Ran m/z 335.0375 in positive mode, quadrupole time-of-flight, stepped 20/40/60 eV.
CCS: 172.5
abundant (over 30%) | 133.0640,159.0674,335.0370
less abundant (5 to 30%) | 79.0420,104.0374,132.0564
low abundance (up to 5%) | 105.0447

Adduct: [M+H]+
Formula: C14H11ClN4O2S
Smiles: O=S(=O)(Nc1cnccc1-n1cccn1)c1cccc(Cl)c1
